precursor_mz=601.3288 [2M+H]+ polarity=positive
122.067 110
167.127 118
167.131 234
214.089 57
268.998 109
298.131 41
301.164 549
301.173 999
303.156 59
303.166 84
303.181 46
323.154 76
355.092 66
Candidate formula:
C13H24N4O2S
Moieties:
sulfonamide
Molecular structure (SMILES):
c1(CNS(=O)(=O)C(CC)CC)nnc(C2CCC2)n1C
What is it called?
N-[(5-cyclobutyl-4-methyl-4H-1,2,4-triazol-3-yl)methyl]pentane-3-sulfonamide
Which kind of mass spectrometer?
Bruker timsTOF Pro 2
Collision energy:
20/40/60 eV combined
CCS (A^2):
241.3
